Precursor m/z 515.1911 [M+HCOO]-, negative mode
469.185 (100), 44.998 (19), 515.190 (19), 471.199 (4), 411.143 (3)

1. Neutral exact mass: 470.1941
2. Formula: C26H30O8
3. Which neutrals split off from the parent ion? CO2 (carbon dioxide) to 471.199, CH2O2 (formic acid from the adduct) to 469.185
4. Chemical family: Lipids and lipid-like molecules > Prenol lipids > Triterpenoids
5. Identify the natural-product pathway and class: Terpenoids; Triterpenoids
6. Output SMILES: CC1(C)OC2CC(=O)OCC23C1CC(=O)C1(C)C3CCC2(C)C(c3ccoc3)OC(=O)C3OC321
7. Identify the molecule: Limonin
8. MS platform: Orbitrap ID-X
9. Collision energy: NCE 15
